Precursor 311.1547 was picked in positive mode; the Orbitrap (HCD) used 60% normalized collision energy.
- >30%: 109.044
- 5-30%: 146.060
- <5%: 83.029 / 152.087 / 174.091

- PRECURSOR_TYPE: [M+H]+
- What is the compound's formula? C19H19FN2O
- Structural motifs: tertiary amine, benzene ring, piperidine, aryl fluoride
- Candidate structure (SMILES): o1c(C2CCCN(Cc3ccccc3F)C2)nc2ccccc12
